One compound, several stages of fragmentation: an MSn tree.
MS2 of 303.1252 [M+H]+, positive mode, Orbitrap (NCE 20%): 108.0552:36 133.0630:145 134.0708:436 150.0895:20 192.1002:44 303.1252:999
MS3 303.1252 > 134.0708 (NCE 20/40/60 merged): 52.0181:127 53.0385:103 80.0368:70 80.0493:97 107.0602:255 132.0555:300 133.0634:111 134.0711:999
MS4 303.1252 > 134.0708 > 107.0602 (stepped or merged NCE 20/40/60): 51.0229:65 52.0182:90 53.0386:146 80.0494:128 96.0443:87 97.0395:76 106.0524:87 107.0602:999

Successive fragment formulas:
C15H16FN4O2+ -(C8H8FNO2)-> C7H8N3+ -(CHN)-> C6H7N2+
1. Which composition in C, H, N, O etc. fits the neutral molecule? C15H15FN4O2
2. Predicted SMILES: O=C(COc1ccc(F)cc1)NC1CN(c2cnccn2)C1
3. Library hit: 2-(4-fluorophenoxy)-N-[1-(pyrazin-2-yl)azetidin-3-yl]acetamide
